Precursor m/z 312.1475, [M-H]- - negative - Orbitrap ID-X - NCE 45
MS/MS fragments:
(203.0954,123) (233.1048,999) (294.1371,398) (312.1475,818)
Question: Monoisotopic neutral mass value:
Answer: 313.1539
Question: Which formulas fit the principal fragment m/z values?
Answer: 294.1371 C16H16N5O-
Question: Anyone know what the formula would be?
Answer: C16H19N5O2
Question: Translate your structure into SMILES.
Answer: Cc1nn(C)c(C)c1C(=O)NCCn1cc(-c2ccoc2)cn1
